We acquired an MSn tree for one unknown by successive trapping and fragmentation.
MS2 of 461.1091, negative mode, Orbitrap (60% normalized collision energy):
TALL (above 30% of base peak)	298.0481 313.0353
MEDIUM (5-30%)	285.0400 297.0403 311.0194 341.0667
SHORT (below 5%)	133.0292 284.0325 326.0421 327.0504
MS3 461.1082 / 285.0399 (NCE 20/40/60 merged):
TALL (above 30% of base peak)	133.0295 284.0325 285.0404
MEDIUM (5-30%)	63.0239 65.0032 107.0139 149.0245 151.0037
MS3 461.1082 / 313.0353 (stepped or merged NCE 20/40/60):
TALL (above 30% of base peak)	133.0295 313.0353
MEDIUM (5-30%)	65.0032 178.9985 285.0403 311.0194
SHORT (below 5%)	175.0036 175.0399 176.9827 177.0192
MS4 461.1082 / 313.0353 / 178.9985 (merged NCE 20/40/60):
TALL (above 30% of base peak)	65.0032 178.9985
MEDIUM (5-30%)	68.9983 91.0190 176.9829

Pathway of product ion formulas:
C22H21O11-, minus C7H12O5 gives C15H9O6-
C22H21O11-, minus C6H12O4 gives C16H9O7-
Precursor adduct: [M-H]-
Composition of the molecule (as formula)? C22H22O11
Compound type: Phenylpropanoids and polyketides > Flavonoids
Compound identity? Swertiajaponin
Inferred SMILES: COc1cc2oc(-c3ccc(O)c(O)c3)cc(=O)c2c(O)c1C1OC(CO)C(O)C(O)C1O
